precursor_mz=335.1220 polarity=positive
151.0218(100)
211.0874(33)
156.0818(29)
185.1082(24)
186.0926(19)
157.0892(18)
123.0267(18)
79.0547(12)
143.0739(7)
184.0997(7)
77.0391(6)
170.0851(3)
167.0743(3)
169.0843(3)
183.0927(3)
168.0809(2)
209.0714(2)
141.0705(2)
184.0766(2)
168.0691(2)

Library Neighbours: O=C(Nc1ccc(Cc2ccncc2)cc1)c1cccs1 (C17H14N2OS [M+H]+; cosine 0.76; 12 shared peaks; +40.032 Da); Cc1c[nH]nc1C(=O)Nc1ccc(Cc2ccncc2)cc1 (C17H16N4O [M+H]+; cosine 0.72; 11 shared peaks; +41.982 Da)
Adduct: [M+H]+
Candidate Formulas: C20H18N2OS (+2.2 ppm), C18H20FO3P (+3.9 ppm), C16H18N2O6 (-5.3 ppm), C8H20ClFN6O5 (-6.1 ppm), C11H18N4O8 (+6.8 ppm); 74 CHNOPSFCl formulas within 10 ppm
Formula: C20H18N2OS
Fragments: 211.0874 C13H11N2O+; 185.1082 C12H13N2+; 156.0818 C11H10N+; 151.0218 C8H7OS+; 123.0267 C7H7S+
Diagnostic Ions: 77.0391 = phenyl
Smiles: Cc1cc(NC(=O)c2cc3c(s2)CCC3)ccc1-c1ccncc1
Instrument: Bruker timsTOF Pro 2
Collision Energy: 60 eV
Ccs: 195.1
